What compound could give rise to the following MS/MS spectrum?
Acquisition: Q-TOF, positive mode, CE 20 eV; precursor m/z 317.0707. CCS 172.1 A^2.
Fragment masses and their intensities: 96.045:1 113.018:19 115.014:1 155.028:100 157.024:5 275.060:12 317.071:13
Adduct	[M+H]+
Neutral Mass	316.0630
Precursor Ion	C14H13N4O3S+
Fragments	275.060 C12H11N4O2S+, 155.028 C6H7N2OS+, 113.018 C4H5N2S+
Neutral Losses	C2H2O (ketene) to 275.060
Formula	C14H12N4O3S
Rdbe	11
Groups	amide, benzene ring, thiazole
Smiles	CC(=O)Nc1nc(Cn2c(-c3ccccc3)noc2=O)cs1
